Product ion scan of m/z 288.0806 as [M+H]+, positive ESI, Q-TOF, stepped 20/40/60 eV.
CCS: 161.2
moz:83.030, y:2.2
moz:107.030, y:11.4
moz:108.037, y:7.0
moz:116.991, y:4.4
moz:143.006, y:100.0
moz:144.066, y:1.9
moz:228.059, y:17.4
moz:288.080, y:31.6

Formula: C13H15ClFNO3
Smiles: COC(=O)C1CN(Cc2cc(F)ccc2Cl)CCO1
